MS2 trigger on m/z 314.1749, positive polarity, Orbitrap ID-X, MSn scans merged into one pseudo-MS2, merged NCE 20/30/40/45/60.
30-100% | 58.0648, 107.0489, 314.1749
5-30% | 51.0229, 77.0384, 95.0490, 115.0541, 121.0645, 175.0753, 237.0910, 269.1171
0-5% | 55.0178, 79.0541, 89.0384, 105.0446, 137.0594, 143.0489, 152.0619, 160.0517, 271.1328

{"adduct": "[M]+", "formula": "C19H24NO3+", "smiles": "COc1cc2c(cc1O)CC[N+](C)(C)C2Cc1ccc(O)cc1", "name": "Lotusine", "reported_from": "Nelumbo nucifera, Magnolia officinalis"}
